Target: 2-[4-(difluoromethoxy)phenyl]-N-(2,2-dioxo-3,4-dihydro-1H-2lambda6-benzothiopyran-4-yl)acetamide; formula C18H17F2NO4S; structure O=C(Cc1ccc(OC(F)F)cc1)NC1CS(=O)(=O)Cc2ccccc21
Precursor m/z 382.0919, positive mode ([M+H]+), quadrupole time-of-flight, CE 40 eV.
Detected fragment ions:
{"mz": [157.047, 117.071, 202.068, 107.049, 115.055, 184.057, 191.085, 135.064, 133.088, 133.066],
 "rel_int": [100, 47, 36, 23, 7, 5, 3, 3, 3, 2]}
